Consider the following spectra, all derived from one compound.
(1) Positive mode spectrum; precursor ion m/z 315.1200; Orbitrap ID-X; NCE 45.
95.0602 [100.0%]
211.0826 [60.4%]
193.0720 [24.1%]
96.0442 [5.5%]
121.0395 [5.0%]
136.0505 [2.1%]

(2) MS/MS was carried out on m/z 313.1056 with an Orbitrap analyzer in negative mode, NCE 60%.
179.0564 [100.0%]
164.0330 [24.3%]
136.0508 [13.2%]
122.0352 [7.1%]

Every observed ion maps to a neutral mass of 314.1127 from 315.1200 as [M+H]+, 314.1129 from 313.1056 as [M-H]-.
formula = C14H14N6O3
fragments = from the [M+H]+ precursor, 193.0720 C8H9N4O2+; 121.0395 C6H5N2O+; 95.0602 C5H7N2+
smiles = Cn1c(=O)c2c(ncn2CC(=O)Nc2ccncc2)n(C)c1=O
